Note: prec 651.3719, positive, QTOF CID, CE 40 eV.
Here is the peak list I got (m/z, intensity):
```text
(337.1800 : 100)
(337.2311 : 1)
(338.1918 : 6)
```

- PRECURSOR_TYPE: [2M+Na]+
- Which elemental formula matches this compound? C15H24F2N4O
- What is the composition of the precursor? C30H48F4N8NaO2+
